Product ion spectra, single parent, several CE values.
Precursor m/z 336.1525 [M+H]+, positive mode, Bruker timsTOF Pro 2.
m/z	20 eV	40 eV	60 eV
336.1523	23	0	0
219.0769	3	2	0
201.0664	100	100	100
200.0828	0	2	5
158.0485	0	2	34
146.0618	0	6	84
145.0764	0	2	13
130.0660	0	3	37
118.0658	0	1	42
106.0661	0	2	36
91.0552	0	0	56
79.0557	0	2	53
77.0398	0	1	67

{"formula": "C17H19F2N3O2", "smiles": "Cc1ccc(-n2[nH]c(C(=O)NC3(C(F)F)CCCC3)cc2=O)cc1"}
